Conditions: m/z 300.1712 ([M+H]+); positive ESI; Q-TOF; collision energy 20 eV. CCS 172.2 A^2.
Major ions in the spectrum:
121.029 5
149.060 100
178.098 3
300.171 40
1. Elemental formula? C17H21N3O2
2. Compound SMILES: CCOc1ccc(C(=O)N2CCCC(c3ccn[nH]3)C2)cc1
